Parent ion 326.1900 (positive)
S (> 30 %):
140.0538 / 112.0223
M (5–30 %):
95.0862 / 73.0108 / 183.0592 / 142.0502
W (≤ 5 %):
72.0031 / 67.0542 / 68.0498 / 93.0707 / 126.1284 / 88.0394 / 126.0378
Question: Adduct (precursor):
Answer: [M+H]+
Question: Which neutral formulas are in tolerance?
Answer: C16H27N3O2S (+1.0 ppm), C15H29ClFNO3 (+2.2 ppm), C11H22F3N7O (-3.3 ppm); 25 CHNOPSFCl formulas within 10 ppm
Question: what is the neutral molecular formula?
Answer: C16H27N3O2S
Question: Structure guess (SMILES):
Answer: Cc1csc(CCCNC(=O)N(C)CC2CCCCC2O)n1
Question: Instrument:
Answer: Bruker timsTOF Pro 2
Question: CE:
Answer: 60 eV
Question: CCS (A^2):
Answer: 179.2
